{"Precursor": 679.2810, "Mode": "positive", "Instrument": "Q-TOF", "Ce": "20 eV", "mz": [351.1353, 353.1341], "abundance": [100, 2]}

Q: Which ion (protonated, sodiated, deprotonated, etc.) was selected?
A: [2M+Na]+
Q: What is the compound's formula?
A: C15H24N2O4S
